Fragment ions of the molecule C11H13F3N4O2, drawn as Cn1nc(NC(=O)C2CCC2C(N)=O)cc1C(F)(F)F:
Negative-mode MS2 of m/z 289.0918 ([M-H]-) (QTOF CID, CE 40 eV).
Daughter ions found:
124.0404: 6 C6H6NO2-
149.0206: 100
164.0444: 9 C5H5F3N3-
176.0079: 22 C5HF3N3O-
202.0235: 17 C7H3F3N3O-
203.0310: 9
218.0543: 20 C8H7F3N3O-
244.0705: 8 C10H9F3N3O-
Ion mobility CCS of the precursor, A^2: 163.2
